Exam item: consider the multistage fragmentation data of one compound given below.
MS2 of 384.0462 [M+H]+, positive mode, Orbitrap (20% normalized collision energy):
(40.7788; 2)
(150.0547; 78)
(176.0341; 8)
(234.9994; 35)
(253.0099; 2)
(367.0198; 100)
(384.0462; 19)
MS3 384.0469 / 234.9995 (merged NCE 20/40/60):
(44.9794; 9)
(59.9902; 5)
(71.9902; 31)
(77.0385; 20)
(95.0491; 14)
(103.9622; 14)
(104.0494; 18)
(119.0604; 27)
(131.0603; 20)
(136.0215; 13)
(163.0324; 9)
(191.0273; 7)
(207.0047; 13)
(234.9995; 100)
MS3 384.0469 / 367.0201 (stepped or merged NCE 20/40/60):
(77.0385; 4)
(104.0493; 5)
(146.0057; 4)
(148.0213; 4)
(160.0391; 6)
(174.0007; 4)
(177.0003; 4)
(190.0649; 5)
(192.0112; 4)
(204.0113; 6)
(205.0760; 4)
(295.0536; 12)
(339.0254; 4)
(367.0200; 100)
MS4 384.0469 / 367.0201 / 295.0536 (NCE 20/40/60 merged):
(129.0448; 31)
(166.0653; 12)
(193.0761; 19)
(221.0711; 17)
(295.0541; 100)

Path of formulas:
C18H14N3O3S2+, minus C8H7NO2 gives C10H7N2OS2+
C18H14N3O3S2+, minus H3N gives C18H11N2O3S2+
1. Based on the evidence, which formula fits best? C18H13N3O3S2
2. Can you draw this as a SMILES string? O=C1NC(c2ccc3c(c2)OCO3)Nc2c1sc(=S)n2-c1ccccc1
3. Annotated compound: 5-(1,3-benzodioxol-5-yl)-3-phenyl-2-thioxo-2,3,5,6-tetrahydro[1,3]thiazolo[4,5-d]pyrimidin-7(4H)-one
